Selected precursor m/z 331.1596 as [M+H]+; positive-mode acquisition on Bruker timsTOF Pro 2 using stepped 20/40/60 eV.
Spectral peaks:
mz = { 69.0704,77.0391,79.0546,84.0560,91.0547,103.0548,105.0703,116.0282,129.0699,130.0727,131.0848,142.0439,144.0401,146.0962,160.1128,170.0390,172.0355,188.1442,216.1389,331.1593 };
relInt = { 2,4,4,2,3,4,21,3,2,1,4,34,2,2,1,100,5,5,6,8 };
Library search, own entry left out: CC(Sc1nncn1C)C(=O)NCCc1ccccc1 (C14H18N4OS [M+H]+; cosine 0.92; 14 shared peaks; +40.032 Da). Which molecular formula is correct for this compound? C17H22N4OS. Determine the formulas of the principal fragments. 170.0390 C6H8N3OS+; 142.0439 C5H8N3S+; 105.0703 C8H9+. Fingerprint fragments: 91.0547 = benzyl/tropylium, 77.0391 = phenyl. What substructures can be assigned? amide; thioether; benzene ring. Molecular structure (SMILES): C=CCN(CCc1ccccc1)C(=O)C(C)Sc1nncn1C.
